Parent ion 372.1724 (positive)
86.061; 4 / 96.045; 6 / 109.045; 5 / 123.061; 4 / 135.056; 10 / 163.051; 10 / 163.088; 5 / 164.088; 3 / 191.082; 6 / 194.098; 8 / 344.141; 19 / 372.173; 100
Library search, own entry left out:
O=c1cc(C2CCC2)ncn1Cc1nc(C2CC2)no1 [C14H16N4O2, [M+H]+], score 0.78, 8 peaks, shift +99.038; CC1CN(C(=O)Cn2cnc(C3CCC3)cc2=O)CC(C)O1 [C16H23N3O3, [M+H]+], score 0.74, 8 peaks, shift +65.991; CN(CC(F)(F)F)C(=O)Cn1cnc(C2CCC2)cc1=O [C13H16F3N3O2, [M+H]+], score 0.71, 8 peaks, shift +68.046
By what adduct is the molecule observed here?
[M+H]+
Which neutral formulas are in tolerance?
C22H26ClNO2 (-0.2 ppm), C11H24F2N7O3P (+1.3 ppm), C20H22FN3O3 (+1.6 ppm), C17H23F6NO (-8.8 ppm); 71 CHNOPSFCl formulas within 10 ppm
Predicted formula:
C20H22FN3O3
Which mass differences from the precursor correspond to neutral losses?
C2H4 (ethylene) to 344.141
SMILES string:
O=C(Cn1cnc(C2CCC2)cc1=O)N1CCOC(c2ccc(F)cc2)C1
Instrument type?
Bruker timsTOF Pro 2
Energy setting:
20/40/60 eV combined
Collision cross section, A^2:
195.8
